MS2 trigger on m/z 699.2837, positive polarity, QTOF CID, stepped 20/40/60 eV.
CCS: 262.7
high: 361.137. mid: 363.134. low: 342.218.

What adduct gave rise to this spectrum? [2M+Na]+. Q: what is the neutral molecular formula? C17H23FN2O2S. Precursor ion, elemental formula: C34H46F2N4NaO4S2+.
